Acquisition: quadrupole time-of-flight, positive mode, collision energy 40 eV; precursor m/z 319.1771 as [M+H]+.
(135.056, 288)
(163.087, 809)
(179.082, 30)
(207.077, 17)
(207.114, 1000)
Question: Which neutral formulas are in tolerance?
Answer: C16H22N4O3 (+2.0 ppm), C11H23ClN8O (+4.7 ppm), C10H23N8O2P (+5.2 ppm), C14H19FN8 (-5.8 ppm), C11H22F4N4O2 (+6.1 ppm); 23 CHNOPSFCl formulas within 10 ppm
Question: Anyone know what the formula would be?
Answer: C16H22N4O3
Question: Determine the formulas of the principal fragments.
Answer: 207.114 C11H15N2O2+; 163.087 C9H11N2O+; 135.056 C7H7N2O+
Question: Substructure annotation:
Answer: amide; alcohol; nitrile; pyrazole
Question: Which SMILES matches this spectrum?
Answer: CCn1nc(C(=O)N2CC(O)(CC#N)C2)c2c1C(C)OC(C)C2
